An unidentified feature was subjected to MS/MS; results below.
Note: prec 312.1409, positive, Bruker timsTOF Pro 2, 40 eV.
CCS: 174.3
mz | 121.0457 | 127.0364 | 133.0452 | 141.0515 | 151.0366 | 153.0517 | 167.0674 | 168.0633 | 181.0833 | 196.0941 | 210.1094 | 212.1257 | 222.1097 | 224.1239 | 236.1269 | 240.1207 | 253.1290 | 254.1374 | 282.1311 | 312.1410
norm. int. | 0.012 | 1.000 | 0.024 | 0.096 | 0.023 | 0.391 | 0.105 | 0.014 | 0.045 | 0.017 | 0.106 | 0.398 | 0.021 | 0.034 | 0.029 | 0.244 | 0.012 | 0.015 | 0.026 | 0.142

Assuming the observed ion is [M+H]+, M is 312.1409 - 1.0073 = 311.1336 Da.
29 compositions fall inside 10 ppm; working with C16H19F2NO3 (+1.0 ppm; RDBE 7).
Fragment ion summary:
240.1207 C13H16F2NO+, loss of C3H4O2
224.1239 C13H16F2N+, loss of C3H4O3
212.1257 C12H16F2N+, loss of C4H4O3
210.1094 C12H14F2N+, loss of C4H6O3
181.0833 C11H11F2+, loss of C5H9NO3
167.0674 C10H9F2+, loss of C6H11NO3
153.0517 C9H7F2+, loss of C7H13NO3
141.0515 C8H7F2+, loss of C8H13NO3
127.0364 C7H5F2+, loss of C9H15NO3
All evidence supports C16H19F2NO3 with the connectivity O=C(N1CCC(Cc2cc(F)ccc2F)CC1)C1(O)COC1.
